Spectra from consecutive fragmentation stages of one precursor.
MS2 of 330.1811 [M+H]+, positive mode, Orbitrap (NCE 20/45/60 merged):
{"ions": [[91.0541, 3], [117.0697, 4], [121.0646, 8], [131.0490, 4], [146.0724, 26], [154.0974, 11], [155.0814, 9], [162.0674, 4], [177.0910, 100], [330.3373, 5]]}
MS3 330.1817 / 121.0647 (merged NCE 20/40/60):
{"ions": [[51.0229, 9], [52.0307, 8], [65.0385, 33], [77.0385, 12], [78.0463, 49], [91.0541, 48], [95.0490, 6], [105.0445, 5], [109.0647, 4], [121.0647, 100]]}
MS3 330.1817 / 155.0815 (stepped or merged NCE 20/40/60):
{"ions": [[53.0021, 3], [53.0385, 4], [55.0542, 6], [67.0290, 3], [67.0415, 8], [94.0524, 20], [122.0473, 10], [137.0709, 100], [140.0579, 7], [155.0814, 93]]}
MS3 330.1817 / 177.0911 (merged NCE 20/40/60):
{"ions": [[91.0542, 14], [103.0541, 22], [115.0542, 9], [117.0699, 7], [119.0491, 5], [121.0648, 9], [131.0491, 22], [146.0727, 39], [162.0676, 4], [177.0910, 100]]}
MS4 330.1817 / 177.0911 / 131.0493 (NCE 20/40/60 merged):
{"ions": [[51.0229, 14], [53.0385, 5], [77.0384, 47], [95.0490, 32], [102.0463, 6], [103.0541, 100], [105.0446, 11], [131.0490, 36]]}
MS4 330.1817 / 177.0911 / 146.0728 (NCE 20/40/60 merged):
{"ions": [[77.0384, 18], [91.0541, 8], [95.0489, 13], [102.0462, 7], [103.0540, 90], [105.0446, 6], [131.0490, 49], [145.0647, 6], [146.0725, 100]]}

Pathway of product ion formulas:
C18H24N3O3+, minus C10H15N3O2 gives C8H9O+
C18H24N3O3+, minus C7H11N3O gives C11H13O2+, minus C2H6O gives C9H7O+
C18H24N3O3+, minus C7H11N3O gives C11H13O2+, minus CH3O gives C10H10O+
FORMULA: C18H23N3O3
SMILES: COc1cc2c(cc1OC)C(NC(=O)c1cc(C(C)C)[nH]n1)CC2
